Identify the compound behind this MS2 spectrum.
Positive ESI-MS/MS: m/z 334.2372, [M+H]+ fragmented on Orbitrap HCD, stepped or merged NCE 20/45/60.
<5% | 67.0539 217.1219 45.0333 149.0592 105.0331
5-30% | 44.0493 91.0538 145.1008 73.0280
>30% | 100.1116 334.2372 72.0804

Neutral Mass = 333.2304
Precursor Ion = C20H32NO3+
Fragments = 100.1116 C6H14N+, 72.0804 C4H10N+, 44.0493 C2H6N+
Formula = C20H31NO3
Rdbe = 6
Class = Benzenoids / Benzene and substituted derivatives
Groups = ester; tertiary amine; benzene ring
Smiles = CCN(CC)CCOCCOC(=O)C1(c2ccccc2)CCCC1
Name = carbetapentane
